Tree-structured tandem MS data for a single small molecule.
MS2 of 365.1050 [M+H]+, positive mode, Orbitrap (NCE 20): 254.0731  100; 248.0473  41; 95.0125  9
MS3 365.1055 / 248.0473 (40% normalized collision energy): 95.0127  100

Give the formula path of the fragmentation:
C21H18ClN2O2+, minus C8H7N gives C13H11ClNO2+
Question: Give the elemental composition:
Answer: C21H17ClN2O2
Question: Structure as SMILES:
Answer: O=C(NCC(c1ccccc1Cl)c1c[nH]c2ccccc12)c1ccco1
